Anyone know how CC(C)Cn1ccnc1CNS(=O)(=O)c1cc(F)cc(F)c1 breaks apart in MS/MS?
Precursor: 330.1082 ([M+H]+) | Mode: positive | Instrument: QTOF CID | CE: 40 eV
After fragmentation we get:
strong (>30%): 81.045 [C4H5N2+] 137.108 [C8H13N2+]
medium (5-30%): 83.061 [C4H7N2+] 95.061 [C5H7N2+] 96.081 110.097 122.084 [C7H10N2+]
weak (<5%): 96.056 [C4H6N3+]
CCS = 173.4
